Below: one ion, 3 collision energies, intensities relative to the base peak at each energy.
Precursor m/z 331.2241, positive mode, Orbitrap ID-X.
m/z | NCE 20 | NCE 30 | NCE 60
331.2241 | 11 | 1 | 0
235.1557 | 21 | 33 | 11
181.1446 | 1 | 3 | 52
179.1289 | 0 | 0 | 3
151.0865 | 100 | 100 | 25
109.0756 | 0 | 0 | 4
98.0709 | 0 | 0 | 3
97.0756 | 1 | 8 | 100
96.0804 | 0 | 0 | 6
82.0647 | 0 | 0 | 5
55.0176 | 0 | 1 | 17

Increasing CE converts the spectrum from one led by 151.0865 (C8H11N2O+) to one led by 97.0756 (C5H9N2+).
adduct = [M+H]+
formula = C17H26N6O
smiles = CCn1cnnc1C1CCN(C(=O)CCn2nc(C)cc2C)CC1
name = 3-(3,5-DIMETHYL-1H-PYRAZOL-1-YL)-1-[4-(4-ETHYL-4H-1,2,4-TRIAZOL-3-YL)PIPERIDIN-1-YL]PROPAN-1-ONE
